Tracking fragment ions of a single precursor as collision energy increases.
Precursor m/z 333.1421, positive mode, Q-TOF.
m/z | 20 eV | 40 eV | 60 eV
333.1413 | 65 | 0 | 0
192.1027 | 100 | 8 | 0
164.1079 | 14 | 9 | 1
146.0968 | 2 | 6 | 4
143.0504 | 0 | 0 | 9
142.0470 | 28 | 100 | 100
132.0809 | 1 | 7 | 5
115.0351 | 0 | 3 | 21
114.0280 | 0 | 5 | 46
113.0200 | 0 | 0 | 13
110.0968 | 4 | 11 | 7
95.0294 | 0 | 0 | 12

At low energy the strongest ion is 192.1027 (C11H14NO2+), but at high energy 142.0470 (C7H6F2N+) outgrows it.
1. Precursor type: [M+H]+
2. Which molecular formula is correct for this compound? C18H18F2N2O2
3. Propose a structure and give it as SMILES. C#CC1CCCN(C(=O)C2CC(=O)N(c3ccc(F)c(F)c3)C2)C1
